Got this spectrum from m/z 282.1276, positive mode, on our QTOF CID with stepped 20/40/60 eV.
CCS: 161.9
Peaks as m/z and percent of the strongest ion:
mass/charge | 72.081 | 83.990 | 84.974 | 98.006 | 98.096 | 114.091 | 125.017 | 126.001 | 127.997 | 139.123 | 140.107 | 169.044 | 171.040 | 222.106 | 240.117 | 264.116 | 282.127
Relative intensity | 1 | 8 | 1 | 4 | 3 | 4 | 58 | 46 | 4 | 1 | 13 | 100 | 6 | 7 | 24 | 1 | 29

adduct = [M+H]+
formula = C13H19N3O2S
smiles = CC(=O)N1CCN(C(=O)c2csc(C)n2)C(C)(C)C1
